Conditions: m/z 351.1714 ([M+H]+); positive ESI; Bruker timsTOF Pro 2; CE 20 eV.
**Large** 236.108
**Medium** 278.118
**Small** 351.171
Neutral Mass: 350.1630
Precursor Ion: C21H23N2O3+
Fragments: 278.118 C18H16NO2+, 236.108 C16H14NO+
Formula: C21H22N2O3
Rdbe: 12
Groups: amide; methoxy; benzene ring; indole
Smiles: COc1ccc(-c2[nH]c3ccccc3c2CCC(=O)N2CCCO2)cc1
Name: 3-[2-(4-methoxyphenyl)-1H-indol-3-yl]-1-(1,2-oxazolidin-2-yl)propan-1-one
